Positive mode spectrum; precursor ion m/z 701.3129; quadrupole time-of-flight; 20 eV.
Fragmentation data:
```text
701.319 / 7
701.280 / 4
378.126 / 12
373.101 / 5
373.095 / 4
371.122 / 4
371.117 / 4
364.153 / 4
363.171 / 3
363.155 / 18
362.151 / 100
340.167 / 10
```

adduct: [2M+Na]+
neutral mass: 339.1617
formula: C16H25N3O3S
